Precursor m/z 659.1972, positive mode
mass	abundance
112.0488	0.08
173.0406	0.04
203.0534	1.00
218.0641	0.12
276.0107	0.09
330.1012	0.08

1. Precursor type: [2M+H]+
2. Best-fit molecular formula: C15H15N5O2S
3. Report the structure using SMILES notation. COc1ccc(-c2csc(CNC(=O)Cn3cnnn3)c2)cc1
4. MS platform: Bruker timsTOF Pro 2
5. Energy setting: 40 eV
6. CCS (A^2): 235.7
